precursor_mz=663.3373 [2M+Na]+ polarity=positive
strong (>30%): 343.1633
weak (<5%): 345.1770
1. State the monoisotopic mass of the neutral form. 320.1736
2. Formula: C17H24N2O4
3. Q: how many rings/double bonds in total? 7
4. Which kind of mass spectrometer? Bruker timsTOF Pro 2
5. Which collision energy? 40 eV
6. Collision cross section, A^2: 247.6
